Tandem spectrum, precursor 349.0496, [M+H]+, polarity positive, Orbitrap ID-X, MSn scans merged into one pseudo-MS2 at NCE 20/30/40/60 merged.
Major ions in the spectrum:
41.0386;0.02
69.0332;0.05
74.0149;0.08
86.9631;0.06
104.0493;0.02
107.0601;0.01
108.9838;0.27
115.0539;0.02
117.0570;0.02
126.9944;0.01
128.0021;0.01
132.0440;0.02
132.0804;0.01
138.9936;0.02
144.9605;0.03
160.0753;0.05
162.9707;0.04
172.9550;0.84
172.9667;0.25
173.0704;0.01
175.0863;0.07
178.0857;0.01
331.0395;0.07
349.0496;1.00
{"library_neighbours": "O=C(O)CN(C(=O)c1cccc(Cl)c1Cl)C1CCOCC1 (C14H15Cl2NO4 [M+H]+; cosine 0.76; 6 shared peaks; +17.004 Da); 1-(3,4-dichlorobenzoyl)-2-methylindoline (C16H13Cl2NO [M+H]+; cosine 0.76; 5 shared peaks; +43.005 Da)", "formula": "C17H14Cl2N2O2", "smiles": "O=C(Nc1ccc(N2CCCC2=O)cc1)c1ccc(Cl)c(Cl)c1"}
